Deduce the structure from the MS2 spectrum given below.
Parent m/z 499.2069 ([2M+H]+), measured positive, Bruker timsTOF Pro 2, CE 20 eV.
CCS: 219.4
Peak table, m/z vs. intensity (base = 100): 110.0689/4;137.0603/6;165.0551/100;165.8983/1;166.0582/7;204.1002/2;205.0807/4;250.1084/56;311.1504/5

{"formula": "C13H15NO4", "smiles": "COc1ccc(C(NC(=O)C2CC2)C(=O)O)cc1", "name": "2-(cyclopropylformamido)-2-(4-methoxyphenyl)acetic acid"}
